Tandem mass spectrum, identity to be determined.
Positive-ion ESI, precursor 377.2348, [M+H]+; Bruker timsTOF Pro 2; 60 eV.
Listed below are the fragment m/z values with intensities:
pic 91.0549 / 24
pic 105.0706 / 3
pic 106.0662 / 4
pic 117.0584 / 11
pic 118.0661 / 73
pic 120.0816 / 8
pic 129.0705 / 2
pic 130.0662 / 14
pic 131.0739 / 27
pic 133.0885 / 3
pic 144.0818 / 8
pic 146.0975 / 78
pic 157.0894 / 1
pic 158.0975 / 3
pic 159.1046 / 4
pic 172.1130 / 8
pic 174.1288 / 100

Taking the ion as [M+H]+, the neutral mass is 377.2348 - 1.0073 = 376.2275 Da.
Elemental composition C23H28N4O (+3.2 ppm, RDBE 12), picked from 36 formulas within 10 ppm.
Interpreting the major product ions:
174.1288 C12H16N+, loss of C11H13N3O
146.0975 C10H12N+, loss of C13H17N3O
131.0739 C9H9N+, loss of C14H20N3O
118.0661 C8H8N+, loss of C15H21N3O
91.0549 C7H7+, loss of C16H22N4O; benzyl/tropylium
Structural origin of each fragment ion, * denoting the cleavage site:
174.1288 *Cc1ccccc1N1CCCCC1
146.0975 *c1ccccc1CN(C)C(*)C
118.0661 *c1ccccc1CN(*)C
91.0549 *Cc1ccccc1*
All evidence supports C23H28N4O with the connectivity CC(C(=O)Nc1cccc(C#N)c1)N(C)Cc1ccccc1N1CCCCC1.
